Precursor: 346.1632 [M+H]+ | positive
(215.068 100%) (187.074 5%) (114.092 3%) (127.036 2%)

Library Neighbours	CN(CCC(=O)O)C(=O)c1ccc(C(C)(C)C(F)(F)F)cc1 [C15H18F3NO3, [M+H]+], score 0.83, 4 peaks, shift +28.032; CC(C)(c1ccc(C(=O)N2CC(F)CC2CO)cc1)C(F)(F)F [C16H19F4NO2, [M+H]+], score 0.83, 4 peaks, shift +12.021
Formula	C17H22F3NO3
Smiles	COC1CC(CO)N(C(=O)c2ccc(C(C)(C)C(F)(F)F)cc2)C1
Instrument	Bruker timsTOF Pro 2
Collision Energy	40 eV
Ccs	181.0
